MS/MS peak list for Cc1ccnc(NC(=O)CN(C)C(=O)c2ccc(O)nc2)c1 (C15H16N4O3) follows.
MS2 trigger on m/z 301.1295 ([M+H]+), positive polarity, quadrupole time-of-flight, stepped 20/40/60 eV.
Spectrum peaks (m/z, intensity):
mz,intensity,formula
92.050,2,C6H6N+
94.029,20,C5H4NO+
94.037,3,
109.077,44,C6H9N2+
121.076,8,C7H9N2+
122.024,100,C6H4NO2+
149.072,20,C8H9N2O+
165.067,26,C8H9N2O2+
193.061,57,C9H9N2O3+
212.084,4,
283.120,14,C15H15N4O2+
301.129,12,C15H17N4O3+
